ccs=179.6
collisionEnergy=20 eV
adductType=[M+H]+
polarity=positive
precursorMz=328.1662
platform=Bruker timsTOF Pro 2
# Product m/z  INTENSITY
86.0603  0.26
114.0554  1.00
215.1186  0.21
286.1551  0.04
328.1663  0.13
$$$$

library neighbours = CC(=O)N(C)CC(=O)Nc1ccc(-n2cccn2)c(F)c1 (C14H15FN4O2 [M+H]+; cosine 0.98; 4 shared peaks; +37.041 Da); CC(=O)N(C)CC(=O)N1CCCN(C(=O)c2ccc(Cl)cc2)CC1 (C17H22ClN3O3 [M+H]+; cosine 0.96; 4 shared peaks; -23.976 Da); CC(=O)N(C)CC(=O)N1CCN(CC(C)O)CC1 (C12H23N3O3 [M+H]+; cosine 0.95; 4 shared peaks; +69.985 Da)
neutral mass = 327.1583
candidate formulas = C18H21N3O3 (+1.9 ppm), C16H23F2N3S (+2.6 ppm), C9H26N7O2PS (-5.2 ppm), C18H24ClF2N (+7.3 ppm); 36 CHNOPSFCl formulas within 10 ppm
formula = C18H21N3O3
fragments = 286.1551 C16H20N3O2+; 215.1186 C13H15N2O+; 114.0554 C5H8NO2+; 86.0603 C4H8NO+
groups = amide, benzene ring, pyridine
smiles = CC(=O)N(C)CC(=O)Nc1cccnc1Oc1cccc(C)c1C
